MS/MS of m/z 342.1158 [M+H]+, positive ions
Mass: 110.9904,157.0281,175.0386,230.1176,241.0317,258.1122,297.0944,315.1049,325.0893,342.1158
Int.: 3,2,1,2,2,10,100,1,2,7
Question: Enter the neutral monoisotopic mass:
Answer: 341.1086
Question: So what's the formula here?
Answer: C19H19NO3S
Question: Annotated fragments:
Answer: 297.0944 C18H17O2S+, 258.1122 C15H16NO3+, 110.9904 C5H3OS+
Question: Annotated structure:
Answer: CC(C)(C)c1ccc(C2NC(=O)C(O)=C2C(=O)c2cccs2)cc1
Question: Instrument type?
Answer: Orbitrap ID-X
Question: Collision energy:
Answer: NCE 15
